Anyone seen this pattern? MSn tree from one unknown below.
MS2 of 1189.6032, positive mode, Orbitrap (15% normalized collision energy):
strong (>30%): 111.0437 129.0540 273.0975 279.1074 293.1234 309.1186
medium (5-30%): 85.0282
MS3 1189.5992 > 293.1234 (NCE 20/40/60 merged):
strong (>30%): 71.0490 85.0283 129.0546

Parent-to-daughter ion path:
C58H93O25+ -(C46H72O17)-> C12H21O8+
adduct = [M+H]+
formula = C58H92O25
class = Lipids and lipid-like molecules > Prenol lipids
np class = Terpenoids > Triterpenoids
smiles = C=C1CCC2(C(=O)OC3OC(COC4OC(CO)C(OC5OC(C)C(O)C(O)C5O)C(O)C4O)C(O)C(O)C3O)CCC3(C)C(=CCC4C5(C)CCC(OC6OCC(O)C(O)C6OC6OC(C)C(O)C(O)C6O)C(C)(C)C5CCC43C)C2C1
name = ciwujianoside B
